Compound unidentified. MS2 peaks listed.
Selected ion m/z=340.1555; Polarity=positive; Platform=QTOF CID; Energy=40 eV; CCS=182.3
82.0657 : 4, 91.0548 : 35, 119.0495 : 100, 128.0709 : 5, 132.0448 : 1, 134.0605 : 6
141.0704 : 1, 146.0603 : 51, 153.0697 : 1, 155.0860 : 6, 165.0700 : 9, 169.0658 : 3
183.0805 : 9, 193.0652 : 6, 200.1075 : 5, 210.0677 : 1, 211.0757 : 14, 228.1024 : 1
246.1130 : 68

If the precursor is [M+H]+, then M = 340.1555 - 1.0073 = 339.1482 Da.
We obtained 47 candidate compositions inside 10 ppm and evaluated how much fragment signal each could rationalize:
C13H21N7O2S +1.4 ppm, 91%
C20H21NO4 +3.4 ppm, 100%
C13H18FN7O3 +8.0 ppm, 97%
Top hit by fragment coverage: C20H21NO4 [+3.4 ppm, RDBE 11]
Annotated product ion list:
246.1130 C14H16NO3+, loss of C6H6O
211.0757 C14H11O2+, loss of C6H11NO2
183.0805 C13H11O+, loss of C7H11NO3
165.0700 C13H9+, loss of C7H13NO4
146.0603 C9H8NO+, loss of C11H14O3
119.0495 C8H7O+, loss of C12H15NO3
91.0548 C7H7+, loss of C13H15NO4; benzyl/tropylium
Substructures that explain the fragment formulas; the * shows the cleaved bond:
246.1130 *Cc1ccccc1C(=O)N1CCC(C(=O)O)CC1
211.0757 *C(=O)c1ccccc1COc1ccccc1
183.0805 *c1ccccc1COc1ccccc1
119.0495 *Cc1ccccc1C(*)=O
Formula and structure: C20H21NO4; O=C(O)C1CCN(C(=O)c2ccccc2COc2ccccc2)CC1
